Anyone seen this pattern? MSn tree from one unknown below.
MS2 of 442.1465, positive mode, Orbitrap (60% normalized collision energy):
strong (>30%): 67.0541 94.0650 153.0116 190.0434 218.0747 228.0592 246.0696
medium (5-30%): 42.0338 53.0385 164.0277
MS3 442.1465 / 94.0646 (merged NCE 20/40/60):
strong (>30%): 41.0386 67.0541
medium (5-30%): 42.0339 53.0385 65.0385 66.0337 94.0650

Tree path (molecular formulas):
C22H25ClN5OS+, minus C16H17ClN4OS gives C6H8N+
Q: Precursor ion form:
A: [M+H]+
Q: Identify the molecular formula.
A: C22H24ClN5OS
Q: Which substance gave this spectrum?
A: 1-(3-CHLOROPHENYL)-4-(1-{[1,3]THIAZOLO[5,4-B]PYRIDIN-2-YL}PIPERIDINE-3-CARBONYL)PIPERAZINE
Q: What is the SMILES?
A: O=C(C1CCCN(c2nc3cccnc3s2)C1)N1CCN(c2cccc(Cl)c2)CC1
